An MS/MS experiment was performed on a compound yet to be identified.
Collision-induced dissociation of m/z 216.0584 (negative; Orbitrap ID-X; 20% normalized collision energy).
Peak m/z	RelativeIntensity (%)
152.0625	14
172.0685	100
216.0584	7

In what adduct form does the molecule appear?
[M-H]-
If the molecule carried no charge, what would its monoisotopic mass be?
217.0663
Identify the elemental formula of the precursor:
C8H8F2N3O2-
Major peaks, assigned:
172.0685 C7H8F2N3-, 152.0625 C7H7FN3-
m/z 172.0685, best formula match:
C7H8F2N3-
Mass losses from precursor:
CO2 (carbon dioxide) to 172.0685
Neutral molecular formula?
C8H9F2N3O2
Degrees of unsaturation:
5
Functional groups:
carboxylic acid
Structure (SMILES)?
O=C(O)C1CCc2nnc(C(F)F)n2C1
